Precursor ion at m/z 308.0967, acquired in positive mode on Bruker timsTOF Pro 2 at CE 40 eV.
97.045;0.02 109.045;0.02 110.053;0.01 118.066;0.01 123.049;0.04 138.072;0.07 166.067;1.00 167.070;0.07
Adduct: [M+H]+
Neutral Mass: 307.0888
Formula: C15H15ClFN3O
Groups: amide, aniline nitrogen, benzene ring, pyridine, aryl fluoride, aryl chloride
Name: N-[(4-chloropyridin-2-yl)methyl]-4-(dimethylamino)-2-fluorobenzamide
Smiles: CN(C)c1ccc(C(=O)NCc2cc(Cl)ccn2)c(F)c1
